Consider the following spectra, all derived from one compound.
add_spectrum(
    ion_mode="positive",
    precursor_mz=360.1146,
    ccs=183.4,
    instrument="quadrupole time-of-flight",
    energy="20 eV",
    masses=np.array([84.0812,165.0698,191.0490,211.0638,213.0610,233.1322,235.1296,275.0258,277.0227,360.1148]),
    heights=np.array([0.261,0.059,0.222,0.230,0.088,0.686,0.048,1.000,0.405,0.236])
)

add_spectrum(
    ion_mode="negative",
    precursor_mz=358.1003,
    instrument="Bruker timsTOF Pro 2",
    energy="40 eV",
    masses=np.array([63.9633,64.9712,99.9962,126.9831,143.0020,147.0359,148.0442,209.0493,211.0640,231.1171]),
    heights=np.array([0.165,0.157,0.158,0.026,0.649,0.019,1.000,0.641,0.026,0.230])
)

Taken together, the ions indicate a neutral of 359.1073 from 360.1146 as [M+H]+, 359.1076 from 358.1003 as [M-H]-.
formula	C15H22ClN3O3S
fragments	from the [M-H]- precursor, 231.1171 C10H19N2O2S-; 209.0493 C10H10ClN2O-; 148.0442 C5H10NO2S-; 143.0020 C5H4ClN2O-; 63.9633 O2S-
smiles	O=C(c1cc(Cl)c[nH]1)N1CCCC(S(=O)(=O)NC2CCCC2)C1
